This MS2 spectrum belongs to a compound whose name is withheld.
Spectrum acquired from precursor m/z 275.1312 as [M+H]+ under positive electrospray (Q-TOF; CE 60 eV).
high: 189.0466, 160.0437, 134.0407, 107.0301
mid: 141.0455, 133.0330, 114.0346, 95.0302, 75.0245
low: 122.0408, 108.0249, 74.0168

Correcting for [M+H]+, the parent compound comes out at 275.1312 - 1.0073 = 274.1239 Da.
Searched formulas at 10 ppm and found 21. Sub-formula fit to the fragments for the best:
C14H15FN4O +3.4 ppm, 100%
C7H12F2N10 +9.0 ppm, 85%
C9H18N6O2S +10.0 ppm, 55%
m/z 189.0466 unexplained by C7H12F2N10; explained by C14H15FN4O as C10H6FN2O+.
Best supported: C14H15FN4O, mass error +3.4 ppm, RDBE 9.
What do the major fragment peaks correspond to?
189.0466 C10H6FN2O+, loss of C4H10N2
160.0437 C9H5FN2+, loss of C5H11N2O
95.0302 C6H4F+, loss of C8H12N4O
Candidate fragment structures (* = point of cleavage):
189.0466 *C(=O)c1ccn(-c2cccc(F)c2)n1
160.0437 *c1ccn(-c2cccc(F)c2)n1
95.0302 *c1cccc(F)c1
So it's n1(-c2cccc(F)c2)ccc(C(=O)N2CCC(N)C2)n1, which fits C14H15FN4O.
